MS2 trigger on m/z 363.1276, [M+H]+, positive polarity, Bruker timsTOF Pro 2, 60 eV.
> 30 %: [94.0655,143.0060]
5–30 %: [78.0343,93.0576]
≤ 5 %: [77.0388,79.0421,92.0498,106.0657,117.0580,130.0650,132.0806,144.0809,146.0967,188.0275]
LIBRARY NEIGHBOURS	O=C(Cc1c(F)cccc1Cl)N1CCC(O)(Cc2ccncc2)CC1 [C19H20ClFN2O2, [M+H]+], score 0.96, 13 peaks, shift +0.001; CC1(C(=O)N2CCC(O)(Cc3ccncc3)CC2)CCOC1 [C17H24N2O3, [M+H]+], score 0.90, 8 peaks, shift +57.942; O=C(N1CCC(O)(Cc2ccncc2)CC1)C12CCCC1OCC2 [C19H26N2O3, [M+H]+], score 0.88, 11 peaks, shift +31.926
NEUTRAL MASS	362.1197
CANDIDATE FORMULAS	C19H20ClFN2O2 (+1.6 ppm), C12H25ClF2N4S2 (+7.2 ppm), C13H27FO6S2 (-8.2 ppm), C23H14N4O (+9.8 ppm); 106 CHNOPSFCl formulas within 10 ppm
FORMULA	C19H20ClFN2O2
DIAGNOSTIC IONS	77.0388 = phenyl
SMILES	O=C(Cc1ccc(F)cc1Cl)N1CCC(O)(Cc2ccncc2)CC1
